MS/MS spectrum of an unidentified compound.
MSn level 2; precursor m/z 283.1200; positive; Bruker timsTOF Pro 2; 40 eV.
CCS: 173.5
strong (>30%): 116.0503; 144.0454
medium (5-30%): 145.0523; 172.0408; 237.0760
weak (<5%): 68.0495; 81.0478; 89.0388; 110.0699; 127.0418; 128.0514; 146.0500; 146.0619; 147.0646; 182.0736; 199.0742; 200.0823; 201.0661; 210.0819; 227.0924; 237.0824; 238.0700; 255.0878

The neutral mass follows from [M+H]+ as 283.1200 - 1.0073 = 282.1127 Da.
Exam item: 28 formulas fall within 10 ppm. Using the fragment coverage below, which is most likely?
C8H14N10S +1.3 ppm, 89%
C15H14N4O2 +3.7 ppm, 98%
C10H15ClN8 +6.7 ppm, 92%
C8H11FN10O +9.2 ppm, 97%
We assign C15H14N4O2, which fits the MS/MS peaks best (+3.7 ppm; RDBE = 11).
Can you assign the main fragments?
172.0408 C10H6NO2+, loss of C5H9N3
144.0454 C9H6NO+, loss of C6H9N3O
128.0514 C9H6N+, loss of C6H9N3O2
127.0418 C9H5N+, loss of C6H10N3O2
116.0503 C8H6N+, loss of C7H9N3O2
Identified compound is N-(1-ethyl-1H-pyrazol-4-yl)-2-hydroxyquinoline-4-carboxamide; C15H14N4O2; CCn1cc(NC(=O)c2cc(O)nc3ccccc23)cn1
